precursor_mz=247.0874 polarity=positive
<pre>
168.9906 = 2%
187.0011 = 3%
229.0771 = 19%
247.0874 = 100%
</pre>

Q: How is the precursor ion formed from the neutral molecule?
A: [M+H]+
Q: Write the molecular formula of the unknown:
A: C13H11FN2O2
Q: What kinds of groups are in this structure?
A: carboxylic acid; benzene ring; pyrazole; aryl fluoride
Q: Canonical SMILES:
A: O=C(O)c1nn(-c2cccc(F)c2)c2c1CCC2
Q: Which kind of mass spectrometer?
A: Orbitrap ID-X
Q: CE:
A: NCE 20
